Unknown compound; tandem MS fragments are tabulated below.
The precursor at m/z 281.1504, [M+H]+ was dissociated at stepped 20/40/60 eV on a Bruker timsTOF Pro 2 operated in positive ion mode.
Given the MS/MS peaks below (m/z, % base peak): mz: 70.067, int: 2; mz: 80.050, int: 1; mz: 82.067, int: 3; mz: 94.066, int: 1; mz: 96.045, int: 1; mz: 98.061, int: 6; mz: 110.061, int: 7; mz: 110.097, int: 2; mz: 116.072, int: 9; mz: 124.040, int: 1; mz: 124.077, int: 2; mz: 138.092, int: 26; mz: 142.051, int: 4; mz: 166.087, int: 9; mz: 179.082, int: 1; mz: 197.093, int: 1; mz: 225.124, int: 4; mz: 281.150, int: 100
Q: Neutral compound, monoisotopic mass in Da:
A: 280.1423
Q: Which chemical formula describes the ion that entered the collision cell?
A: C14H21N2O4+
Q: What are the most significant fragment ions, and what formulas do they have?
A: 225.124 C11H17N2O3+; 166.087 C9H12NO2+; 142.051 C6H8NO3+; 138.092 C8H12NO+; 116.072 C5H10NO2+; 110.061 C6H8NO+; 98.061 C5H8NO+
Q: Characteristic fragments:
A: 70.067 = pyrrolinium (proline/pyrrolidine immonium)
Q: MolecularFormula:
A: C14H20N2O4
Q: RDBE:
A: 6
Q: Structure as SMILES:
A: CCc1noc(CC)c1CC(=O)N1CCC(C(=O)O)C1
